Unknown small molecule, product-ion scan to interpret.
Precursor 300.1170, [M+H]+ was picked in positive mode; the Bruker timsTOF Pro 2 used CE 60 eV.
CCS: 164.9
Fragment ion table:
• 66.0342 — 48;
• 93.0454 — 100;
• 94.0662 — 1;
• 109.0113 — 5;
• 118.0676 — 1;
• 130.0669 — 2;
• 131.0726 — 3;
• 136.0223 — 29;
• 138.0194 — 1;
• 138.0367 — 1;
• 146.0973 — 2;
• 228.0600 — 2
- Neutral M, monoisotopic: 299.1092
- The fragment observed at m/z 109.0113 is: C6H5S+
- What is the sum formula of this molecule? C16H17N3OS
- How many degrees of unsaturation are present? 10
- Top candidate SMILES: c1ccc2c(c1)SC(C)CCN2C(=O)c1cnc(C)cn1
